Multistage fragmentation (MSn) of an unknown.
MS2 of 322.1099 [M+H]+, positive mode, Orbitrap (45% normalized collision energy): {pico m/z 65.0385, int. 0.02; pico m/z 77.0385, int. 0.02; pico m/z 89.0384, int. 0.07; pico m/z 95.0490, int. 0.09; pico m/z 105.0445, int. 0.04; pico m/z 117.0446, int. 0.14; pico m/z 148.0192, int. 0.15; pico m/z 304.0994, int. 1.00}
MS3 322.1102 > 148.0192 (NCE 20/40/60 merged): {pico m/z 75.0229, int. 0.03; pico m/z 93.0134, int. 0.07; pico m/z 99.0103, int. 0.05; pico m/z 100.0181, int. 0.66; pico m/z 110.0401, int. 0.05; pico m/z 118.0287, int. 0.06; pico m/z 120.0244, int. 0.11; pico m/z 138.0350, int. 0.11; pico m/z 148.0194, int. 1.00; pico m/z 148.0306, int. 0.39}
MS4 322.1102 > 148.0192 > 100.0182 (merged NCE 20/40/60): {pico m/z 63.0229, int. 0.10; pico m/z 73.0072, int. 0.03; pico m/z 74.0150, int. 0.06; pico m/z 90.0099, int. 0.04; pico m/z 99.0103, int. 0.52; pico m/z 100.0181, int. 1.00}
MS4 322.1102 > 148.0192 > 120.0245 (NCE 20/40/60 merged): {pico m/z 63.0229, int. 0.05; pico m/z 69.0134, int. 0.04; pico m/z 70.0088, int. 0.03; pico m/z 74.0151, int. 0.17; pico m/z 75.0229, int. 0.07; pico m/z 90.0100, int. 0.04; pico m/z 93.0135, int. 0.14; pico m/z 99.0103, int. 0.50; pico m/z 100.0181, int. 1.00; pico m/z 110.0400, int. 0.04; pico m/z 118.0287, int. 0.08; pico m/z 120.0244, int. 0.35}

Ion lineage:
C17H13FN5O+ -(C9H10N4)-> C8H3FNO+ -(CHFO)-> C7H2N+
C17H13FN5O+ -(C9H10N4)-> C8H3FNO+ -(CO)-> C7H3FN+
{"formula": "C17H12FN5O", "smiles": "Cc1nc(NC(=O)c2ccc(C#N)cc2F)nn1-c1ccccc1"}
